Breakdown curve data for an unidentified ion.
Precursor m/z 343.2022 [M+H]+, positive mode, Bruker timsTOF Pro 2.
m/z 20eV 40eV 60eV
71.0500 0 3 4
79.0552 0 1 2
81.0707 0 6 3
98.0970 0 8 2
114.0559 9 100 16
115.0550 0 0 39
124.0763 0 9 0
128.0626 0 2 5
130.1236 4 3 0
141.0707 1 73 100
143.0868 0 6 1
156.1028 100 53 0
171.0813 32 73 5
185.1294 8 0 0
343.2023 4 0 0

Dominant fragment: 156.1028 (C8H14NO2+) at low energy, 141.0707 (C11H9+) at high energy.
Main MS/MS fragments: 171.0813 C12H11O+, 156.1028 C8H14NO2+, 141.0707 C11H9+, 115.0550 C9H7+, 114.0559 C5H8NO2+. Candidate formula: C20H26N2O3. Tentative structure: COc1ccc2ccccc2c1CNC(=O)N1CCC(OC)CC1C.
